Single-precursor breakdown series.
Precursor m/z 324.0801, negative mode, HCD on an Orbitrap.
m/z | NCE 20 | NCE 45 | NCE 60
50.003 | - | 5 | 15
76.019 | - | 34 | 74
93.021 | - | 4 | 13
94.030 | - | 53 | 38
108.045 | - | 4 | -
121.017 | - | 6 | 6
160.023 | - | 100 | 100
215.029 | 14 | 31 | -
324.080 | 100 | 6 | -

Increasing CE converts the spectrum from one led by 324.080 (C17H14N3O2S-) to one led by 160.023 (C9H6NS-).
1. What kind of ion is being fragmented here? [M-H]-
2. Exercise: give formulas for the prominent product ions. 215.029 C11H7N2OS-; 160.023 C9H6NS-; 94.030 C5H4NO-; 93.021 C5H3NO-; 76.019 C5H2N-
3. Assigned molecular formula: C17H15N3O2S
4. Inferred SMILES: COc1ccc(C(=O)NCc2ccnc(-c3cccs3)c2)cn1
